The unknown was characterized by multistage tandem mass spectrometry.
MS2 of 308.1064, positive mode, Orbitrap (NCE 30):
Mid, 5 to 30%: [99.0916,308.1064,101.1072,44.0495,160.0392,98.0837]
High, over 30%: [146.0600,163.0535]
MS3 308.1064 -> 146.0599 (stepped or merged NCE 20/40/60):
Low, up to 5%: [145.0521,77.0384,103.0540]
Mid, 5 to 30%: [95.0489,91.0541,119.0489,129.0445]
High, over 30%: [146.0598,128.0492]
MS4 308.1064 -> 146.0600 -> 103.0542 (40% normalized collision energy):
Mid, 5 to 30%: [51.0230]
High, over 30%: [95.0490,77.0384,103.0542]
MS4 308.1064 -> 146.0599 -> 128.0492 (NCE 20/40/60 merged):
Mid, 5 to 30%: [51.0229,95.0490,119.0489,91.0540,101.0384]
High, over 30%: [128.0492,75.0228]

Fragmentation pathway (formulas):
C14H18N3O3S+ -(C5H10N2O2S)-> C9H8NO+ -(CHNO)-> C8H7+
C14H18N3O3S+ -(C5H10N2O2S)-> C9H8NO+ -(H2O)-> C9H6N+
Adduct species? [M+H]+
Top-ranked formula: C14H17N3O3S
Structural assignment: O=c1[nH]ccc2c(S(=O)(=O)N3CCCNCC3)cccc12
What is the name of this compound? Hydroxyfasudil
